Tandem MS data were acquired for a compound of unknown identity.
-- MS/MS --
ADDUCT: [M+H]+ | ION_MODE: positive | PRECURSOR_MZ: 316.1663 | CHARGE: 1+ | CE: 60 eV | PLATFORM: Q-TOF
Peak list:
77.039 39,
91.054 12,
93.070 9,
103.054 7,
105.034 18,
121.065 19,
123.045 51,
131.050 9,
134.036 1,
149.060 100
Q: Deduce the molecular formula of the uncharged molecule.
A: C17H21N3O3
Q: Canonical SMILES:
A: COC1CC(c2ncc[nH]2)N(Cc2ccc3c(c2)OCCO3)C1
